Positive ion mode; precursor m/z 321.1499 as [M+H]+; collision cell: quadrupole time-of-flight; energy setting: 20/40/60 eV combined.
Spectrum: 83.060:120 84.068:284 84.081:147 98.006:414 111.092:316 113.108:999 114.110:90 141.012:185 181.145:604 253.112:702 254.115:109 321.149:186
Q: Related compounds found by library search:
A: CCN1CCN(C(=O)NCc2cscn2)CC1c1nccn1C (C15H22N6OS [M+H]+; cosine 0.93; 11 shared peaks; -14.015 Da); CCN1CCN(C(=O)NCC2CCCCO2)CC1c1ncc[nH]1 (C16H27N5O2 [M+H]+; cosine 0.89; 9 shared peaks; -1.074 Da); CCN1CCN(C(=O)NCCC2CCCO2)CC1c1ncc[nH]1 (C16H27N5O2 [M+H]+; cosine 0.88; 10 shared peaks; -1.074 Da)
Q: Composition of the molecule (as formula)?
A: C14H20N6OS
Q: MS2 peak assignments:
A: 253.112 C11H17N4OS+, 181.145 C9H17N4+, 113.108 C6H13N2+
Q: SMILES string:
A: CCN1CCN(C(=O)NCc2cscn2)CC1c1ncc[nH]1
